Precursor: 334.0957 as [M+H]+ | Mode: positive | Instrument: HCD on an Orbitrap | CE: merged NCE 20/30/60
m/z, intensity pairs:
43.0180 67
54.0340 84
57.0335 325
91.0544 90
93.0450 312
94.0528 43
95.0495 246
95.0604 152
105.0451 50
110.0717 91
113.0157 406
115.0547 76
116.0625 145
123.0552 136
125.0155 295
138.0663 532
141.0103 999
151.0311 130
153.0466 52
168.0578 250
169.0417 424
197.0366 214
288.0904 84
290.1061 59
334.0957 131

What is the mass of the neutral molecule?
333.0880
Formula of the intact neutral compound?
C16H16ClN3O3
Telltale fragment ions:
125.0155 = chlorobenzyl
Please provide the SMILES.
c1cc(C(=O)NC(CC)(C(=O)O)c2ccc(Cl)cc2)nc(C)n1
